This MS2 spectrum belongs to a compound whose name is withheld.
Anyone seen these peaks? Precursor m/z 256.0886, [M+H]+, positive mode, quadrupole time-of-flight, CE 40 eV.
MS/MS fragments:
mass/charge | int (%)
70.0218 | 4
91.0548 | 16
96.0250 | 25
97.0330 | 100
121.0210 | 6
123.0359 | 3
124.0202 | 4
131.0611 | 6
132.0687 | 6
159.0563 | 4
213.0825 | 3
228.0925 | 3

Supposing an [M+H]+ ion, M works out to 256.0886 - 1.0073 = 255.0813 Da.
Formula: C14H10FN3O, +2.1 ppm, RDBE 11 (one of 20 candidates at 10 ppm).
Top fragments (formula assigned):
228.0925 C13H11FN3+, loss of carbon monoxide (CO)
159.0563 C9H7N2O+, loss of C5H4FN
132.0687 C8H8N2+, loss of C6H3FNO
97.0330 C5H4FN+, loss of C9H7N2O
96.0250 C5H3FN+, loss of C9H8N2O
Final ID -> Cc1ccc(-c2noc(-c3cncc(F)c3)n2)cc1 | C14H10FN3O
